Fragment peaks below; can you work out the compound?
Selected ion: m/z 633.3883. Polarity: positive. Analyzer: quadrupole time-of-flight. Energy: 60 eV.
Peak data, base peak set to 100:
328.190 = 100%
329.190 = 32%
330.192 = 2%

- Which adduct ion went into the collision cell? [2M+Na]+
- Neutral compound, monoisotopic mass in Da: 305.1991
- What's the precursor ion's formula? C36H54N2NaO6+
- From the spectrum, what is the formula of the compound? C18H27NO3
- Index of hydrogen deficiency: 6
- List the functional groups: amide; methoxy; benzene ring
- SMILES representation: COc1ccc(CCC(=O)NC2CCCCCC2)cc1OC
